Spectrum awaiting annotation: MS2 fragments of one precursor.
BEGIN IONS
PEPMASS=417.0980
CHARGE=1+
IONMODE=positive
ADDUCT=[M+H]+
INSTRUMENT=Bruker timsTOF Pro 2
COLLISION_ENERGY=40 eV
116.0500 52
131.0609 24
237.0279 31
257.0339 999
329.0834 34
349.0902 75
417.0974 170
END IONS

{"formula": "C20H12F4N4O2", "smiles": "O=C(Nc1ccc(-c2cnco2)cc1)c1cnn(-c2ccc(F)cc2)c1C(F)(F)F"}
